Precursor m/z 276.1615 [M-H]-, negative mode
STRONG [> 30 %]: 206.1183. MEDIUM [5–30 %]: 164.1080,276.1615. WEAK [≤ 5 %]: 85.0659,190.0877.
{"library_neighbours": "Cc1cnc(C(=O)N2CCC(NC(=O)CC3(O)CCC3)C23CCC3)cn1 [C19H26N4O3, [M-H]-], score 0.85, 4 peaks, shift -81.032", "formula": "C16H23NO3", "fragments": "206.1183 C12H16NO2-, 164.1080 C10H14NO-, 85.0659 C5H9O-", "groups": "amide, phenol, alcohol, benzene ring", "smiles": "Cc1cc(CCNC(=O)CC2(O)CCC2)cc(C)c1O", "instrument": "Bruker timsTOF Pro 2", "collision_energy": "20 eV", "ccs": "171.1"}
